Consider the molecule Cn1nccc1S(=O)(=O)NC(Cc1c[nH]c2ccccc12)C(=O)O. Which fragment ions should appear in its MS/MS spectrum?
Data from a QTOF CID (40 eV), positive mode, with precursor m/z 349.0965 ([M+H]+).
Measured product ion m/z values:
BIG PEAKS (> 30 %)	130.0659 [C9H8N+],158.0848 [C10H10N2+],146.0611,157.0770 [C10H9N2+],118.0662 [C8H8N+]
MID-SIZE PEAKS (5–30 %)	144.0814 [C10H10N+],162.0340,170.0614 [C11H8NO+],188.0716 [C11H10NO2+],132.0818 [C9H10N+],142.0657 [C10H8N+],143.0734 [C10H9N+],218.0238,83.0606 [C4H7N2+],145.0072 [C4H5N2O2S+]
SMALL PEAKS (≤ 5 %)	156.0694,115.0549 [C9H7+],82.0535 [C4H6N2+],91.0551,117.0579 [C8H7N+]
Collision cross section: 172.7
